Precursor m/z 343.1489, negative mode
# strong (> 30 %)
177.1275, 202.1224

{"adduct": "[M-H]-", "formula": "C19H24N2O2S", "groups": "amide, phenol, benzene ring, thiophene", "smiles": "Cc1ccsc1C=NNC(=O)c1cc(C(C)C)cc(C(C)C)c1O", "instrument": "Orbitrap ID-X", "collision_energy": "NCE 60"}
